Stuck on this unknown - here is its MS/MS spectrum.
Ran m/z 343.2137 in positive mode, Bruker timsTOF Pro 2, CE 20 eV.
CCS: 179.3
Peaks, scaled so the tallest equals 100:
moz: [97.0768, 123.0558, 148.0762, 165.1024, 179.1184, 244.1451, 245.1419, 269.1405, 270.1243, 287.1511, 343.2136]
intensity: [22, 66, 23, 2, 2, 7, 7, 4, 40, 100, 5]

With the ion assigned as [M+H]+, the free molecule has mass 343.2137 - 1.0073 = 342.2064.
How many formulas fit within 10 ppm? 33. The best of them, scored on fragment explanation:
C11H28ClFN8O +1.6 ppm, 55%
C10H28FN8O2P +2.2 ppm, 55%
C19H26N4O2 +2.5 ppm, 92%
C9H24F2N10O2 +3.6 ppm, 56%
Best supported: C19H26N4O2, mass error +2.5 ppm, RDBE 9.
Explained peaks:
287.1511 C15H19N4O2+, loss of butene (C4H8)
270.1243 C15H16N3O2+, loss of C4H11N
148.0762 C9H10NO+, loss of C10H17N3O
123.0558 C6H7N2O+, loss of C13H20N2O
97.0768 C5H9N2+, loss of C14H18N2O2
Likely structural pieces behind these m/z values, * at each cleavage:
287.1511 *n1ncc(C(=O)NCc2cccc(NC(C)=O)c2)c1CC
148.0762 *Cc1cccc(NC(C)=O)c1
123.0558 *C(=O)c1cnn(*)c1CC
97.0768 *c1cnn(*)c1CC
On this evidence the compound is 1-tert-butyl-N-[(3-acetamidophenyl)methyl]-5-ethyl-1H-pyrazole-4-carboxamide (C19H26N4O2), SMILES CCc1c(C(=O)NCc2cccc(NC(C)=O)c2)cnn1C(C)(C)C.
